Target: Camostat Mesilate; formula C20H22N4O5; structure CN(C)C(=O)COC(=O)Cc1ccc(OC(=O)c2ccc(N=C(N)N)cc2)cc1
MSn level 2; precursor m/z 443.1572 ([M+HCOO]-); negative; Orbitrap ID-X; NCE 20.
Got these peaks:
major, > 30 % | 294.0874 [C16H12N3O3-],397.1502 [C20H21N4O5-]
moderate, 5–30 % | 44.9978 [CHO2-],236.0919 [C12H14NO4-],355.1286
